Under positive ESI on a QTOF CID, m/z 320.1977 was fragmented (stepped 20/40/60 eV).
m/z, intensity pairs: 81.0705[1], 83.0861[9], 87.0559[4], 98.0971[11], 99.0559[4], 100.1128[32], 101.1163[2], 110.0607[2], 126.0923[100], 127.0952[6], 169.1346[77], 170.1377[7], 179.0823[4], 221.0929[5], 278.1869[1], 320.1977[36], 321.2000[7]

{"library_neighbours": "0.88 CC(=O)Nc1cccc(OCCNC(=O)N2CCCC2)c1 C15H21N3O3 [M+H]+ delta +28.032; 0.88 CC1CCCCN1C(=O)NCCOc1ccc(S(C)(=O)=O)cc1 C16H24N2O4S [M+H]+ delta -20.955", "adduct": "[M+H]+", "formula": "C17H25N3O3", "smiles": "CC(=O)Nc1cccc(OCCNC(=O)N2CCCCC2C)c1"}
